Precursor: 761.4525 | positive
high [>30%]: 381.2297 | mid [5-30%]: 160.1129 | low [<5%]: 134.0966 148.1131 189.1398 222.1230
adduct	[2M+H]+
formula	C22H28N4O2
fragments	381.2297 C22H29N4O2+; 189.1398 C12H17N2+; 160.1129 C11H14N+; 148.1131 C10H14N+
groups	amide, tertiary amine, aniline nitrogen, benzene ring
name	3-[2-(1,3-dimethyl-2,3,4,5-tetrahydro-1H-1,4-benzodiazepin-4-yl)acetamido]-N,N-dimethylbenzamide
smiles	CC1CN(C)c2ccccc2CN1CC(=O)Nc1cccc(C(=O)N(C)C)c1
instrument	Bruker timsTOF Pro 2
collision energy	40 eV
ccs	272.8
